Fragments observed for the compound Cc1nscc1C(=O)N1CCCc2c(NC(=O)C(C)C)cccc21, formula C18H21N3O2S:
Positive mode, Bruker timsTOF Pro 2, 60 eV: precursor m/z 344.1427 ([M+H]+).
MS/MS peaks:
small peaks at m/z 130.0653	199.0326	201.0486.
mid-size peaks at m/z 98.0059	122.0603	132.0812	147.0559	184.0216	229.0434.
big peaks at m/z 84.9743	121.0763	126.0013	149.1080.
